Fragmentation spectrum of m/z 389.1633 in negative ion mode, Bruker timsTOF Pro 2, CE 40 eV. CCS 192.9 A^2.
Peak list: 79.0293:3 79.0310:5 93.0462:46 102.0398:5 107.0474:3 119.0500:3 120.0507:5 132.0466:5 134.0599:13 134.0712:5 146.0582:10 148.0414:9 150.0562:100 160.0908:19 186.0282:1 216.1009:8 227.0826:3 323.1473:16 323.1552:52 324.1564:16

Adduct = [M+HCOO]-
Formula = C18H21FN4O2
Smiles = O=C(NCC1CC(F)CN1Cc1cncnc1)c1cccc(CO)c1
